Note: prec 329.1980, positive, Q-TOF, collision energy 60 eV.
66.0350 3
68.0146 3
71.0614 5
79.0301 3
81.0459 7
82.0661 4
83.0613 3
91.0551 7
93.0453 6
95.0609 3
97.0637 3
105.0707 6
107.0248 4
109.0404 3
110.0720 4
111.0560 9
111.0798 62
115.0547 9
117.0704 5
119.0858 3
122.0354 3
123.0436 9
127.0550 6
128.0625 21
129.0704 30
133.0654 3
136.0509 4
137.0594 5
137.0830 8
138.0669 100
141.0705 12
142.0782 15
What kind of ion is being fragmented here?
[M+H]+
Formula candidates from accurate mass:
C15H25FN4O3 (-1.1 ppm), C18H24N4O2 (+2.4 ppm), C13H30FN2O4P (-6.1 ppm), C15H30F2O3S (+7.2 ppm); 30 CHNOPSFCl formulas within 10 ppm
Neutral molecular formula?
C18H24N4O2
Determine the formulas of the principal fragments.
142.0782 C11H10+, 141.0705 C11H9+, 138.0669 C6H8N3O+, 137.0830 C6H9N4+, 129.0704 C10H9+, 128.0625 C10H8+, 123.0436 C7H7O2+, 115.0547 C9H7+
Any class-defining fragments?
91.0551 = benzyl/tropylium
Sum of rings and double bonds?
9
Functional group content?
amide; benzene ring; pyrazole
Inferred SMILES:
CCC1(CNC(=O)c2c(C)nn(C)c2N)OCCc2ccccc21
